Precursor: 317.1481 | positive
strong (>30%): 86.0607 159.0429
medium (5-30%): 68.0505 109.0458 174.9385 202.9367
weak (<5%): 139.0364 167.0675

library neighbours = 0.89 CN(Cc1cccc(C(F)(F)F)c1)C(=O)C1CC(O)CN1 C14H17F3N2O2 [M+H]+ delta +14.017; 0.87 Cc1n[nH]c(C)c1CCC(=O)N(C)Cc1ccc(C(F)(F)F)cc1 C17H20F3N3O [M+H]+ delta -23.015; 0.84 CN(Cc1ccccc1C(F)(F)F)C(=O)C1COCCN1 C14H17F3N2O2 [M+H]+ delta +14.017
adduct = [M+H]+
formula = C15H19F3N2O2
fragments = 86.0607 C4H8NO+; 68.0505 C4H6N+
smiles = CC(Cc1ccc(C(F)(F)F)cc1)NC(=O)C1CC(O)CN1
instrument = Bruker timsTOF Pro 2
collision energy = 60 eV
